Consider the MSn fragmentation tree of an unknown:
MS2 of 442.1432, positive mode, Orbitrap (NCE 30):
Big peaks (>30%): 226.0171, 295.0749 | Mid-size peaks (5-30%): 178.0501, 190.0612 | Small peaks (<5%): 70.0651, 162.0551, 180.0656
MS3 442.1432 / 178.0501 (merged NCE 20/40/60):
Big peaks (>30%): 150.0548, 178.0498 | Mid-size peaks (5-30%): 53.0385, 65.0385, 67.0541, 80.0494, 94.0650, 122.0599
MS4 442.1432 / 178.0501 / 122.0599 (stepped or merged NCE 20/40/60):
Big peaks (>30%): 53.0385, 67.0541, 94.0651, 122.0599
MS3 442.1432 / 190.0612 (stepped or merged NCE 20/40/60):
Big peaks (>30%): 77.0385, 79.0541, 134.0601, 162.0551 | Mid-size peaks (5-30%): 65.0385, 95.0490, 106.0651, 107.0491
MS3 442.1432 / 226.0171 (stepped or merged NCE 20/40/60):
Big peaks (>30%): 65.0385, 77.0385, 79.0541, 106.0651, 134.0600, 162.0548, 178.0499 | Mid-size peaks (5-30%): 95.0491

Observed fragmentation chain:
C22H24N3O5S+, minus C13H16N2O gives C9H8NO4S+
Adduct: [M+H]+
Formula: C22H23N3O5S
Name: 7-{[2-(2,3-DIHYDRO-1H-INDOLE-1-CARBONYL)PYRROLIDIN-1-YL]SULFONYL}-6-METHYL-3,4-DIHYDRO-2H-1,4-BENZOXAZIN-3-ONE
Smiles: N1(S(=O)(=O)c2cc3c(cc2C)NC(=O)CO3)CCCC1C(=O)N1CCc2ccccc21
